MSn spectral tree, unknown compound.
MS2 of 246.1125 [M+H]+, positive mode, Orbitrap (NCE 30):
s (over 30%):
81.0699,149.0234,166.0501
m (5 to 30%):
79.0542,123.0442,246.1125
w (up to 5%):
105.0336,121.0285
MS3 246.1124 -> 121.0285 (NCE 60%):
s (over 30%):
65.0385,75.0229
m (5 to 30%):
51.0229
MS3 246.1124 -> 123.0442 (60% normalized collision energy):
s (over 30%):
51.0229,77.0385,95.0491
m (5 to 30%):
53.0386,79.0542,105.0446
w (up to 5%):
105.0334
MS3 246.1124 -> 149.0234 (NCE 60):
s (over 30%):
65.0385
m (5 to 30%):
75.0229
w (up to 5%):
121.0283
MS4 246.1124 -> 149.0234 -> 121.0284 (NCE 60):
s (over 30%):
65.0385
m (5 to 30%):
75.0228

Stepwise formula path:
C14H16NO3+ -(C7H11NO)-> C7H5O2+
C14H16NO3+ -(C7H9NO)-> C7H7O2+
C14H16NO3+ -(C6H11N)-> C8H5O3+ -(CO)-> C7H5O2+
Formula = C14H15NO3
Smiles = O=C(O)c1cccc(C(=O)NC2CC=CCC2)c1
